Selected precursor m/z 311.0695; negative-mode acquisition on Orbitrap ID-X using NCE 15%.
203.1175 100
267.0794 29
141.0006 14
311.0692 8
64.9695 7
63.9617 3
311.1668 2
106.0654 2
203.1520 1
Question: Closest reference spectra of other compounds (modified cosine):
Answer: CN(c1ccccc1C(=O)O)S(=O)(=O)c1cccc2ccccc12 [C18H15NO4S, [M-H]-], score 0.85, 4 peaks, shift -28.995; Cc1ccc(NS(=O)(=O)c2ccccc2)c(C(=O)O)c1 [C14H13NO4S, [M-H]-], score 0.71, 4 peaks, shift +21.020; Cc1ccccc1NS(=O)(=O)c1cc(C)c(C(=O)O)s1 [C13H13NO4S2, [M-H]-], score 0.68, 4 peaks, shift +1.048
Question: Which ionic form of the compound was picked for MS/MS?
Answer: [M-H]-
Question: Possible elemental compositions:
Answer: C8H17ClN6O3S (-1.2 ppm), C16H12F4O2 (-1.8 ppm), C13H16N2O5S (-3.9 ppm), C17H16N2S2 (+4.1 ppm), C9H18ClN4O4P (+4.3 ppm); 36 CHNOPSFCl formulas within 5 ppm
Question: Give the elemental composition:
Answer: C13H16N2O5S
Question: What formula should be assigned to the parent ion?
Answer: C13H15N2O5S-
Question: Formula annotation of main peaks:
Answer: 267.0794 C12H15N2O3S-; 141.0006 C6H5O2S-; 64.9695 HO2S-
Question: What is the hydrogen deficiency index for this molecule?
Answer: 7
Question: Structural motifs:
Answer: carboxylic acid; amide; sulfonamide; benzene ring; pyrrolidine
Question: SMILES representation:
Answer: CNC(=O)C1CCCN1S(=O)(=O)c1ccccc1C(=O)O
